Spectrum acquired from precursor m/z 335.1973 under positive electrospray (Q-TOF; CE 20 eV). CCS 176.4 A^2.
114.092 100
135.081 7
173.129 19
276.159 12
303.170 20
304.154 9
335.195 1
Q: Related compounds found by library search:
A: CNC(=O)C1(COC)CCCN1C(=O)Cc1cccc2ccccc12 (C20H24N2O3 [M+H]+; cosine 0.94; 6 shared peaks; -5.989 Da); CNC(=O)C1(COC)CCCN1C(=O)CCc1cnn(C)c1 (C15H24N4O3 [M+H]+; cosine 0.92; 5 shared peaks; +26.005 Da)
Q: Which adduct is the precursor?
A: [M+H]+
Q: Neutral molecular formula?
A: C18H26N2O4
Q: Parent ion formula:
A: C18H27N2O4+
Q: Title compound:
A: 1-[2-(2-methoxy-5-methylphenyl)acetyl]-2-(methoxymethyl)-N-methylpyrrolidine-2-carboxamide
Q: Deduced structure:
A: CNC(=O)C1(COC)CCCN1C(=O)Cc1cc(C)ccc1OC
